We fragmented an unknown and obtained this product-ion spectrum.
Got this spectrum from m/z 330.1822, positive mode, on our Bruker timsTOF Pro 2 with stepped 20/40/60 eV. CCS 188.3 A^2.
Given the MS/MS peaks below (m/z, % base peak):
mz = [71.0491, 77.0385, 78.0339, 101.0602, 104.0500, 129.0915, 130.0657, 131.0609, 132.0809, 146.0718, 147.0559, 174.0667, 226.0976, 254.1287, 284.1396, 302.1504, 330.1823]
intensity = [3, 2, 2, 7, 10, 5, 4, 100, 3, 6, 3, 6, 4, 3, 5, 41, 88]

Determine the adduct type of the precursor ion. [M+H]+
Determine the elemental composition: C18H23N3O3
SMILES: CCOC1(c2nc(C3(c4ccncc4)CCC3)no2)CCOCC1
